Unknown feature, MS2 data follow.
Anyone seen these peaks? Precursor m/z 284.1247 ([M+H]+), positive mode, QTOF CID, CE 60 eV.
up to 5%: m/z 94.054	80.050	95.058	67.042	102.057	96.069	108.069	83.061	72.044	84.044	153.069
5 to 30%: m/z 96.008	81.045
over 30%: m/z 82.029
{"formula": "C12H17N3O5", "smiles": "CCOC(=O)CN(C)C(=O)Cn1ccc(=O)n(C)c1=O"}
